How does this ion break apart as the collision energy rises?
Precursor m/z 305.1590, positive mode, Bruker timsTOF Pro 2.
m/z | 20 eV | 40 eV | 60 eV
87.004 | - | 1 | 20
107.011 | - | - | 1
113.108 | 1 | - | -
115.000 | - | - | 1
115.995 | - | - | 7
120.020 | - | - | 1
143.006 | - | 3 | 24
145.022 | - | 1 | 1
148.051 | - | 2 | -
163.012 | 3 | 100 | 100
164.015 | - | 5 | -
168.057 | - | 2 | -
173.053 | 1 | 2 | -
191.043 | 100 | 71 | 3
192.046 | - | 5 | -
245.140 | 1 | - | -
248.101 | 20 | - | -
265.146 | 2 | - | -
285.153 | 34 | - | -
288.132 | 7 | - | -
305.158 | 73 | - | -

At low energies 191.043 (C7H6F3N2O+) dominates the spectrum; 163.012 (C5H2F3N2O+) does so at high energies.
{"adduct": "[M+H]+", "fragments": "285.153 C13H19F2N4O+; 248.101 C10H13F3N3O+; 191.043 C7H6F3N2O+; 163.012 C5H2F3N2O+; 143.006 C5HF2N2O+", "formula": "C13H19F3N4O", "smiles": "CCn1ncc(C(=O)N2CC(C)NC(C)C2)c1C(F)(F)F", "name": "1-[1-ethyl-5-(trifluoromethyl)-1H-pyrazole-4-carbonyl]-3,5-dimethylpiperazine"}
